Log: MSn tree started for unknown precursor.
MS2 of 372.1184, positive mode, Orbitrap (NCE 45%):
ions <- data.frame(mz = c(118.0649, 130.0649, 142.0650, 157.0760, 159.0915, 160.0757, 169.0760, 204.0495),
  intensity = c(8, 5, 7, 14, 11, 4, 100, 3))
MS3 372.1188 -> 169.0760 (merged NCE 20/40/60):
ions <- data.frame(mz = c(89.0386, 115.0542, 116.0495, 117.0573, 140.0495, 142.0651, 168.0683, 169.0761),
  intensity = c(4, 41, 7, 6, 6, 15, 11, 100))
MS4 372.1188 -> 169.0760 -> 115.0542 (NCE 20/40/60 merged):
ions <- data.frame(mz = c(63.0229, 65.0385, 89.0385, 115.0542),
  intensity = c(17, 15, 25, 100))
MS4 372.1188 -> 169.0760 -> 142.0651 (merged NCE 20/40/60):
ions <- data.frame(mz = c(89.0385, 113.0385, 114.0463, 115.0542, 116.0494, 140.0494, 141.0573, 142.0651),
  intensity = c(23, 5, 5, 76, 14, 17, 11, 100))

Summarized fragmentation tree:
C17H13F3N7+ -(C6H4F3N5)-> C11H9N2+ -(C2H2N2)-> C9H7+
C17H13F3N7+ -(C6H4F3N5)-> C11H9N2+ -(CHN)-> C10H8N+
Identify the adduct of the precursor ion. [M+H]+. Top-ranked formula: C17H12F3N7. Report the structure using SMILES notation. FC(F)(F)c1nc(N2Cc3cnn(-c4ccccc4)c3C2)c2[nH]cnc2n1.
